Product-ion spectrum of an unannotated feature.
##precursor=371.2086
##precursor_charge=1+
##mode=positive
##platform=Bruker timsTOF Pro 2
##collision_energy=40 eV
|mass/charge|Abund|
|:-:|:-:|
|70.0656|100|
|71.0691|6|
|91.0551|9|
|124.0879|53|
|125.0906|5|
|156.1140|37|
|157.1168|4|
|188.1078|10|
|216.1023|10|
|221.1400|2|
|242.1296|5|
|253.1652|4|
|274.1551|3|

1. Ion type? [M+H]+
2. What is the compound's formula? C20H26N4O3
3. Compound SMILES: COCCc1cc(NC(=O)C2CCCN2C(=O)Cc2ccccc2)n(C)n1
